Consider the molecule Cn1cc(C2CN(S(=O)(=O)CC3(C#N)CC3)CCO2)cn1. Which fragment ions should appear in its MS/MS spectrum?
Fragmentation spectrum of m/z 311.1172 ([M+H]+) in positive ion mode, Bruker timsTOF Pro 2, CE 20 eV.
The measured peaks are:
mass	Intensity (%)
80.0501	3
83.0606	24
86.0597	2
98.0607	2
109.0767	7
123.0923	4
125.0716	8
136.0876	5
150.1037	3
165.1029	13
166.1014	3
167.1060	87
176.1189	4
187.0540	8
229.0647	14
247.1555	27
311.1175	100
Ion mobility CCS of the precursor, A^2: 170.8
